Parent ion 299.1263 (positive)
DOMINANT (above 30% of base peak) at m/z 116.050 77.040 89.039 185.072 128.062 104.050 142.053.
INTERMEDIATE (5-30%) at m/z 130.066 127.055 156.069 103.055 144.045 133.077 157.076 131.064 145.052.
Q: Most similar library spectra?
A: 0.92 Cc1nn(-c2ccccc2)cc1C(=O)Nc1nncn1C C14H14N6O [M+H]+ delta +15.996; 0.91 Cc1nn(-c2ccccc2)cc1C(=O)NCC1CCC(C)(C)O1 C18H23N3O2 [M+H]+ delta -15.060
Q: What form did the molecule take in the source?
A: [M+H]+
Q: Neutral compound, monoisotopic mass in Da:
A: 298.1178
Q: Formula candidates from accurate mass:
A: C14H14N6O2 (+4.0 ppm), C19H16F2O (+7.1 ppm), C11H20F2N2O3S (+9.2 ppm); 38 CHNOPSFCl formulas within 10 ppm
Q: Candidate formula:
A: C14H14N6O2
Q: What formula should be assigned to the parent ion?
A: C14H15N6O2+
Q: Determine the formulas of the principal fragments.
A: 185.072 C11H9N2O+, 157.076 C10H9N2+, 156.069 C10H8N2+, 142.053 C9H6N2+, 77.040 C6H5+
Q: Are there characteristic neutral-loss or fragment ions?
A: 77.040 = phenyl
Q: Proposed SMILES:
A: COc1nc(NC(=O)c2cn(-c3ccccc3)nc2C)n[nH]1
Q: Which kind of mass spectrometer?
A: Bruker timsTOF Pro 2
Q: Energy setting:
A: 60 eV
